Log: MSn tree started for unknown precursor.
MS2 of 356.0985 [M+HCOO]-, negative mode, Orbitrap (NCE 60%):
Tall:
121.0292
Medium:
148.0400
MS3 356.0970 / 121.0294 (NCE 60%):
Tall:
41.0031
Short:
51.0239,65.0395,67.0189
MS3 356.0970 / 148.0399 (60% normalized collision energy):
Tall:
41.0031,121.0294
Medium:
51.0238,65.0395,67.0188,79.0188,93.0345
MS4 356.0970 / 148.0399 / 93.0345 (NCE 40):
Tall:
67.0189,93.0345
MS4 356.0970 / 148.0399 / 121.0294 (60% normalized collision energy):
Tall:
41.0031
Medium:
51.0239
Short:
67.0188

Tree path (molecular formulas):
C15H18NO9-, minus C8H13NO7 gives C7H5O2-
C15H18NO9-, minus C7H12O7 gives C8H6NO2-, minus C2HNO gives C6H5O-
C15H18NO9-, minus C7H12O7 gives C8H6NO2-, minus CHN gives C7H5O2-
formula	C14H17NO7
np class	Amino acids and Peptides > Amino acid glycosides > Cyanogenic glycosides
name	Ehretioside B
smiles	OCC1OC(Oc2cc(O)ccc2CC#N)C(O)C(O)C1O
